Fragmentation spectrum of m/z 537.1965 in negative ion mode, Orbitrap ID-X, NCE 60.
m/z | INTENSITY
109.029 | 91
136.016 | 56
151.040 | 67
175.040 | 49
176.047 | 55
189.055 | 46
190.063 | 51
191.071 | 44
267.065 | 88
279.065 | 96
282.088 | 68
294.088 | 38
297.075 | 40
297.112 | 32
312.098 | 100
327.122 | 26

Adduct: [M-H]-
Neutral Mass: 538.2050
Candidate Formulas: C26H34O12 (-2.3 ppm), C14H31F5N6O10 (+3.0 ppm), C13H32F6N10O2S2 (-3.3 ppm); 235 CHNOPSFCl formulas within 5 ppm
Formula: C26H34O12
Class: Lignans, neolignans and related compounds > Lignan glycosides
Groups: phenol, alcohol, methoxy, glycoside, benzene ring
Smiles: COc1cc(C(O)C2COC(c3ccc(OC4OC(CO)C(O)C(O)C4O)c(OC)c3)C2CO)ccc1O
Name: challenge-125
Reported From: Saussurea laniceps
